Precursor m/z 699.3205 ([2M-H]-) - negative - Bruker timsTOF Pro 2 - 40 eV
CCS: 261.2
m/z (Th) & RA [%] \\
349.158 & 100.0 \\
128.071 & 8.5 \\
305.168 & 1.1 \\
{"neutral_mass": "350.1642", "formula": "C18H23FN2O4", "fragments": "128.071 C6H10NO2-", "smiles": "Cc1cc(C(=O)N(C)CC(=O)N2CCC(C(=O)O)CC2)cc(C)c1F"}
